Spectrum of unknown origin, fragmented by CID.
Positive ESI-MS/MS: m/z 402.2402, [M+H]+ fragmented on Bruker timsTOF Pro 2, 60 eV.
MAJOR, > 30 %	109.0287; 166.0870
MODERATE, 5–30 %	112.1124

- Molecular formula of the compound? C22H31N3O4
- What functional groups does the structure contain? amide; tertiary amine; piperidine; furan
- What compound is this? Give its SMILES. C(CN1CCCCC1)N(CCN(C)C(=O)c1ccoc1C)C(=O)c1ccoc1C
